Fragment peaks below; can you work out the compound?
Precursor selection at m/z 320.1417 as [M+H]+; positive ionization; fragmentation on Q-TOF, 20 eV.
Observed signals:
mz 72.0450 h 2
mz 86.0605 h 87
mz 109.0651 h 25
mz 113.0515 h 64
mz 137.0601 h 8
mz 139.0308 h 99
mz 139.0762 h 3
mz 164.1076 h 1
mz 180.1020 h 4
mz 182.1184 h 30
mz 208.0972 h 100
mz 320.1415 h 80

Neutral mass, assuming [M+H]+: 320.1417 - 1.0073 = 319.1344 Da.
Of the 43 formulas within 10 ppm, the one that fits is C16H18FN3O3 (+3.8 ppm, RDBE 9).
Taking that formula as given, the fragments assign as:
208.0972 C11H14NO3+, loss of C5H5FN2
139.0308 C6H4FN2O+, loss of C10H15NO2
113.0515 C5H6FN2+, loss of C11H13NO3
109.0651 C7H9O+, loss of C9H10FN3O2
86.0605 C4H8NO+, loss of C12H11FN2O2
Cleaved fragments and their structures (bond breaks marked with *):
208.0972 *C(=O)N1CCOCC1c1ccc(CC)o1
139.0308 *C(=O)Nc1ccncc1F
113.0515 *Nc1ccncc1F
109.0651 *C(*)c1ccc(CC)o1
Output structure CCc1ccc(C2COCCN2C(=O)Nc2ccncc2F)o1, formula C16H18FN3O3.
